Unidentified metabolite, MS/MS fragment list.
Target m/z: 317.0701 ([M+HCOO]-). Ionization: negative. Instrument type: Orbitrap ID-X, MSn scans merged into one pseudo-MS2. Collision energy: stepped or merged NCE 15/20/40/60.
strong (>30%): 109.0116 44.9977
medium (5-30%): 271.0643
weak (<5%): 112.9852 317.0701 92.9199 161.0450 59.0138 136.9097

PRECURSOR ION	C13H17O7S-
NEUTRAL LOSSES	CH2O2 (formic acid from the adduct) to 271.0643
FORMULA	C12H16O5S
RDBE	5
SMILES	C1(O)C(CO)OC(Sc2ccccc2)C(O)C1O
NAME	Phenyl beta-D-thiogalactopyranoside
